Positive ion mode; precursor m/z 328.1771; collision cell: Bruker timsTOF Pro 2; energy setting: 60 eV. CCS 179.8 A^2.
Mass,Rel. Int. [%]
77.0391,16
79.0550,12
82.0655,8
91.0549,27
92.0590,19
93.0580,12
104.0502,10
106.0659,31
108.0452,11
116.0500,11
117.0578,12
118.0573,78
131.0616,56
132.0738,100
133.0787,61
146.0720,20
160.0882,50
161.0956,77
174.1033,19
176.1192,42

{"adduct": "[M+H]+", "formula": "C17H21N5O2", "groups": "amide; aniline nitrogen; pyrrolidine", "smiles": "CN(C)c1ccc(C2CCCN2C(=O)c2ncoc2C2CC2)nn1"}
